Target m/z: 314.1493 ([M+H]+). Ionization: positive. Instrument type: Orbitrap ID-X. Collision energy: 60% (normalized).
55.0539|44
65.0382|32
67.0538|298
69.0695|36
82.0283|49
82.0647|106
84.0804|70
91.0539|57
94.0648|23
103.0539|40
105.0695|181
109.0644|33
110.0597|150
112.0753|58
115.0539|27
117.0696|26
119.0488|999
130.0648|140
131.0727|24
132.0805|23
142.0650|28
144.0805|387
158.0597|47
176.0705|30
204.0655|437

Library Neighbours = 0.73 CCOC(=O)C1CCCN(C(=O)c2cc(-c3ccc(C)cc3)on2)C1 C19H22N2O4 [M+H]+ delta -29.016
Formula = C17H19N3O3
Diagnostic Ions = 84.0804 = tetrahydropyridinium (piperidine type)
Smiles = Cc1ccc(-c2cc(C(=O)N3CCC(C(N)=O)CC3)no2)cc1
